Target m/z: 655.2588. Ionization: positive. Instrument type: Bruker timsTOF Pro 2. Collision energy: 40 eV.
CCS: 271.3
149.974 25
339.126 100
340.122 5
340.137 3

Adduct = [2M+Na]+
Formula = C16H20N4OS
Smiles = CN(C(=O)Nc1nncs1)C1CCC(c2ccccc2)CC1
